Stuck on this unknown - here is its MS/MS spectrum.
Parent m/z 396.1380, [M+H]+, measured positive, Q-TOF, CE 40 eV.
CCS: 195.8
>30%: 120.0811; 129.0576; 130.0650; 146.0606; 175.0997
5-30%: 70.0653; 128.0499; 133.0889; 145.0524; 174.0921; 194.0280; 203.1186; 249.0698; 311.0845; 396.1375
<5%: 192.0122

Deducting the [M+H]+ adduct from the precursor gives 396.1380 - 1.0073 = 395.1307 Da.
Taking C21H21N3O3S from the 140 candidates at 10 ppm (+0.9 ppm error, RDBE 13).
Fragment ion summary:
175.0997 C11H13NO+, loss of C10H9N2O2S
146.0606 C9H8NO+, loss of C12H14N2O2S
130.0650 C9H8N+, loss of C12H14N2O3S
129.0576 C9H7N+, loss of C12H15N2O3S
120.0811 C8H10N+, loss of C13H12N2O3S
Interpreted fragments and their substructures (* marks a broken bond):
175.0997 *C1CCN(c2cccc(C)c2)C1=O
146.0606 *CN(C(*)=O)c1cccc(C)c1
130.0650 *c1cccc2cnccc12
129.0576 *c1cccc2cnccc12
Correct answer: c12cccc(S(=O)(=O)N(C)C3CCN(c4cccc(C)c4)C3=O)c1ccnc2 with formula C21H21N3O3S
